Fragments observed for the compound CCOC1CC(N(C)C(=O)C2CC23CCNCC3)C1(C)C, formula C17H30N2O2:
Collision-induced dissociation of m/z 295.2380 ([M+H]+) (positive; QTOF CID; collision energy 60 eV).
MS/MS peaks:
77.039 19
79.055 92
80.050 7
81.071 100
82.066 7
91.055 15
94.041 9
94.066 16
96.081 9
109.065 25
120.082 7
Collision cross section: 175.0
